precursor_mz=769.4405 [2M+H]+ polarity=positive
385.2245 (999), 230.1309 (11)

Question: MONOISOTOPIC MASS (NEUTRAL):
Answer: 384.2161
Question: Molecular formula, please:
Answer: C21H28N4O3
Question: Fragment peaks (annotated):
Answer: 385.2245 C21H29N4O3+
Question: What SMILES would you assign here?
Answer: O1CCN(C(=O)C(=O)Nc2ccc3c(c2)nc(C(C)(C)C)n3C)CC12CCC2
Question: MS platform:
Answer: Bruker timsTOF Pro 2
Question: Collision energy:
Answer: 40 eV
Question: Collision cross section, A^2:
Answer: 278.6
